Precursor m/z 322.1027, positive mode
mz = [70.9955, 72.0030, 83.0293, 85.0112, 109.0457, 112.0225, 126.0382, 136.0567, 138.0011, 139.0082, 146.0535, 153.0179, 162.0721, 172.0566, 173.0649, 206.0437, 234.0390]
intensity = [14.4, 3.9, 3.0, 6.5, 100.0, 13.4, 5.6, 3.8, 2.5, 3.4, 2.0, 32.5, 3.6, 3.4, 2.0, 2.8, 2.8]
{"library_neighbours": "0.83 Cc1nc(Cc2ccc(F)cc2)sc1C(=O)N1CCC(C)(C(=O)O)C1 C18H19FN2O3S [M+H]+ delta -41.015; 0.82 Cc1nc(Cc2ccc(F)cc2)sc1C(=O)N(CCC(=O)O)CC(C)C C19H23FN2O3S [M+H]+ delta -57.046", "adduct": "[M+H]+", "neutral_mass": "321.0947", "formula": "C15H16FN3O2S", "fragments": "139.0082 C6H5NOS+, 109.0457 C7H6F+", "diagnostic_ions": "109.0457 = fluorobenzyl", "groups": "amide, benzene ring, thiazole, aryl fluoride", "smiles": "Cc1nc(Cc2ccc(F)cc2)sc1C(=O)NC(C)C(N)=O", "name": "2-({2-[(4-fluorophenyl)methyl]-4-methyl-1,3-thiazol-5-yl}formamido)propanamide", "instrument": "Bruker timsTOF Pro 2", "collision_energy": "60 eV", "ccs": "178.0"}
